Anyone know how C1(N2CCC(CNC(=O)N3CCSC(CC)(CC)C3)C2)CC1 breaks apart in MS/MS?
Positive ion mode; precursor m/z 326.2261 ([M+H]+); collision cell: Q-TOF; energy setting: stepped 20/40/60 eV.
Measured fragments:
peak_mz	Abund	assignment
82.066	0.03	C5H8N+
104.017	0.03	C3H6NOS+
122.097	0.07	C8H12N+
124.113	0.03	C8H14N+
125.072	0.09	C6H9N2O+
160.116	0.04	C8H18NS+
167.119	1.00	C9H15N2O+
326.226	0.48	C17H32N3OS+
